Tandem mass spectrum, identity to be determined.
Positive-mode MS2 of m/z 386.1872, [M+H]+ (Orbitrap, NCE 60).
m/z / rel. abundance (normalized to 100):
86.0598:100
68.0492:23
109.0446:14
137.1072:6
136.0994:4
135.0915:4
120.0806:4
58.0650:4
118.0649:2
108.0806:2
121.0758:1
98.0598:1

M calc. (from [M+H]+): 386.1872 - 1.0073 = 385.1799 Da
Of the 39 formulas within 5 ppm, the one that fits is C21H24FN3O3 (-0.6 ppm, RDBE 11).
Candidate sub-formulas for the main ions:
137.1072 C8H13N2+, loss of C13H12FNO3
136.0994 C8H12N2+, loss of C13H13FNO3
109.0446 C7H6F+, loss of C14H19N3O3; fluorobenzyl
86.0598 C4H8NO+, loss of C17H17FN2O2
68.0492 C4H6N+, loss of C17H19FN2O3
All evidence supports C21H24FN3O3 with the connectivity CCc1cnccc1CNC(=O)C1CC(O)CN1C(=O)Cc1ccccc1F.
